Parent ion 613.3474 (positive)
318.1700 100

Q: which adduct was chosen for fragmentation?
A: [2M+Na]+
Q: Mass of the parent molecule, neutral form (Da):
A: 295.1797
Q: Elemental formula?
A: C17H21N5
Q: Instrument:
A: Bruker timsTOF Pro 2
Q: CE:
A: 20 eV
Q: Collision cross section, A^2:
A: 235.6
